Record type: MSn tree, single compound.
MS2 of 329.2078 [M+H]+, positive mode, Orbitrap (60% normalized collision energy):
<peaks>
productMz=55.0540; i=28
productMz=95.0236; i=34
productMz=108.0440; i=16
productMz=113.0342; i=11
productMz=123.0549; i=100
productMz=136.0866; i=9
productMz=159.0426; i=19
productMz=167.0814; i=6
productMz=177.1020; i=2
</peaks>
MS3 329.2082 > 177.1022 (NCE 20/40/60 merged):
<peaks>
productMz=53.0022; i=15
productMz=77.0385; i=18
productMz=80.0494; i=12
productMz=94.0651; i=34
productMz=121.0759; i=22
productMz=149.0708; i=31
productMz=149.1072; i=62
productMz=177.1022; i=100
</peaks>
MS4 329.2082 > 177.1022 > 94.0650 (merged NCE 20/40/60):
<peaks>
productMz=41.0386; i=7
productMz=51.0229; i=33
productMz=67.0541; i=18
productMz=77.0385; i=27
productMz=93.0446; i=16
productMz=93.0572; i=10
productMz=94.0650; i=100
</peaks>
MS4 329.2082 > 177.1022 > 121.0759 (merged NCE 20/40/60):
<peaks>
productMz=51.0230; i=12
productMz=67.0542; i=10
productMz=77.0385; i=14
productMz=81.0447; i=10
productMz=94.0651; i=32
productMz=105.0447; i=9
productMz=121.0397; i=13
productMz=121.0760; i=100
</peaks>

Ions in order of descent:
C17H25N6O+ -(C7H12N4)-> C10H13N2O+ -(C4H5NO)-> C6H8N+
C17H25N6O+ -(C7H12N4)-> C10H13N2O+ -(C3H4O)-> C7H9N2+
- Formula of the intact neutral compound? C17H24N6O
- Name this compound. 2-[4-(CYCLOPROPYLMETHYL)-4H-1,2,4-TRIAZOL-3-YL]-1-(1-ETHYL-1H-PYRAZOLE-5-CARBONYL)PIPERIDINE
- Elucidated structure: CCn1nccc1C(=O)N1CCCCC1c1nncn1CC1CC1
